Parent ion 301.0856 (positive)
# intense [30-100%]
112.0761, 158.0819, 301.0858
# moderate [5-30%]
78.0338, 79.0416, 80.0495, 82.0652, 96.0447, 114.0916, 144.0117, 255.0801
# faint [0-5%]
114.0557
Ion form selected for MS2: [M+H]+. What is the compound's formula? C12H16N2O5S. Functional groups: carboxylic acid, methoxy, sulfonamide, pyridine, pyrrolidine. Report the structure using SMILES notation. COCC1(C(=O)O)CCCN1S(=O)(=O)c1cccnc1. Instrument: Bruker timsTOF Pro 2. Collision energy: stepped 20/40/60 eV. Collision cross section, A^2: 163.0.
